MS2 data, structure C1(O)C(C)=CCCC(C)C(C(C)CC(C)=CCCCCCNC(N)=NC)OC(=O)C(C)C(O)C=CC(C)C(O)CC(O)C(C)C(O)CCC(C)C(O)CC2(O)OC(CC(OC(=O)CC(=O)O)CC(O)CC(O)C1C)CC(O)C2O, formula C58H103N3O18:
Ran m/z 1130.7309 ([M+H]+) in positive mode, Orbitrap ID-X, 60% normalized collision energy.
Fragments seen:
strong (over 30%): 67.0540 79.0539 81.0696 93.0696 95.0852 100.0868 [C4H10N3+] 105.0696 107.0853 109.1010 374.3534
medium (5 to 30%): 119.0854 121.1008
